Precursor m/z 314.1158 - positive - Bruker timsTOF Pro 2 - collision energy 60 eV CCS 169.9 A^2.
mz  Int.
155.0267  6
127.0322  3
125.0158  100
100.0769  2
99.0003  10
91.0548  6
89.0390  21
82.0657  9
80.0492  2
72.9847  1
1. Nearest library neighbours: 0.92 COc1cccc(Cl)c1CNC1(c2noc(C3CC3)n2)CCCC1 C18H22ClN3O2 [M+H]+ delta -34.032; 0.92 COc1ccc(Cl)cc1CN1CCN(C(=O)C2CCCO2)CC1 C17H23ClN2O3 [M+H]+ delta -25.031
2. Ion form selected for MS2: [M+H]+
3. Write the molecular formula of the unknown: C15H20ClNO4
4. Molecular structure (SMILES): COc1ccc(Cl)cc1CC(=O)N1CC(OC)CC1CO
5. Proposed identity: 2-(5-chloro-2-methoxyphenyl)-1-[(2S,4S)-2-(hydroxymethyl)-4-methoxypyrrolidin-1-yl]ethan-1-one
